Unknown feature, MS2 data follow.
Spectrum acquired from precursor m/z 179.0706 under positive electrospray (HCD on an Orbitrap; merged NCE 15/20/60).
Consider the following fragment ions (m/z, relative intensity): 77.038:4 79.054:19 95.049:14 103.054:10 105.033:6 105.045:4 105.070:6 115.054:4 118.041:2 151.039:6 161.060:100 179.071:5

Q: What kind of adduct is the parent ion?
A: [M+H]+
Q: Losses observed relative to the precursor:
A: H2O (water) to 161.060
Q: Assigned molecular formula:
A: C10H10O3
Q: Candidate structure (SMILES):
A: C1(C)COc2c(C(=O)O)cccc21
